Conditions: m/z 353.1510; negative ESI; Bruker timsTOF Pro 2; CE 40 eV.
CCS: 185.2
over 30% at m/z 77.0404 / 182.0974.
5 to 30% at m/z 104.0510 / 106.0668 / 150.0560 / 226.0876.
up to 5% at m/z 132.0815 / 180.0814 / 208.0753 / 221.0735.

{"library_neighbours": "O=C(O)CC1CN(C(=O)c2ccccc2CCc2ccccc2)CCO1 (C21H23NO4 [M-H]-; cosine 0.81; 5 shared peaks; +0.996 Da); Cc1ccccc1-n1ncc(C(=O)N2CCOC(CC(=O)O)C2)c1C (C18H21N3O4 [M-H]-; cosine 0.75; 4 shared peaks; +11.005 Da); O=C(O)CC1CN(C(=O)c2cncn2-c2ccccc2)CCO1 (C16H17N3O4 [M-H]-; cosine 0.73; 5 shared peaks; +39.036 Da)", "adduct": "[M-H]-", "neutral_mass": "354.1580", "formula": "C20H22N2O4", "smiles": "CN(c1ccccc1)c1ccccc1C(=O)N1CCOC(CC(=O)O)C1"}
